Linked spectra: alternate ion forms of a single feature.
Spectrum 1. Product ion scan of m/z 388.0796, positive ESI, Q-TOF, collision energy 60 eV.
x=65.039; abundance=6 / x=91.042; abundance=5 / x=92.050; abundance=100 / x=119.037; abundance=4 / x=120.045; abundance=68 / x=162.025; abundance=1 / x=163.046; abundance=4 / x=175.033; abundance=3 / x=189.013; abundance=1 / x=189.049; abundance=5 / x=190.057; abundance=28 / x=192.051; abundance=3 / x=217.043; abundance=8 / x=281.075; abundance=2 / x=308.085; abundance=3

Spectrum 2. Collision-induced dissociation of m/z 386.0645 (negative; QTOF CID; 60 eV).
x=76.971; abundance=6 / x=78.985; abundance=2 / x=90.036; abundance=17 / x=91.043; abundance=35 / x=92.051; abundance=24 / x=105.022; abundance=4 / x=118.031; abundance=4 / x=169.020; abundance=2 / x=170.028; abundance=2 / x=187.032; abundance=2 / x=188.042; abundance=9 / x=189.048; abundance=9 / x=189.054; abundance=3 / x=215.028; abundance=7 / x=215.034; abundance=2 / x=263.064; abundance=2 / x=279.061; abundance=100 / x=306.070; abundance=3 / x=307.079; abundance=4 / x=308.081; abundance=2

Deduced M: 387.0723 from 388.0796 as [M+H]+, 387.0718 from 386.0645 as [M-H]-.
formula	C18H17N3O3S2
fragments	from the [M-H]- precursor, 279.061 C16H11N2OS-; 189.048 C10H9N2S-; 92.051 C6H6N-; 91.043 C6H5N-; 90.036 C6H4N-
smiles	CS(=O)(=O)Nc1cccc(C(=O)Nc2ccc3nc(C4CC4)sc3c2)c1
